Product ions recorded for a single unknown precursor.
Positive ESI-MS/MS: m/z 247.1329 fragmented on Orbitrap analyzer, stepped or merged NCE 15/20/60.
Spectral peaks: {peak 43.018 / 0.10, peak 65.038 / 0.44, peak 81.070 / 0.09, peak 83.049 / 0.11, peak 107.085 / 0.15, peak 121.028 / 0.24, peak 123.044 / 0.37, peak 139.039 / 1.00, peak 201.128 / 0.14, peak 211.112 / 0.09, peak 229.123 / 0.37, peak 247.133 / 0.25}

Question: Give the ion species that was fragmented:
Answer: [M+H]+
Question: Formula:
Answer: C15H18O3
Question: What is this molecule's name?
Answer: Zederone
Question: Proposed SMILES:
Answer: C1C(C)=CCCC2(C)OC2C(=O)c2c(C)coc21
